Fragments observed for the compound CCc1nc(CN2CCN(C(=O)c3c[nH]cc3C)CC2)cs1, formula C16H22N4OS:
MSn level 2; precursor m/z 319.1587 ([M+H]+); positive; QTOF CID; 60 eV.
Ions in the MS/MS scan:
126.038 41 C6H8NS+
108.045 100 C6H6NO+
80.049 21 C5H6N+
70.995 30
CCS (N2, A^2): 179.4
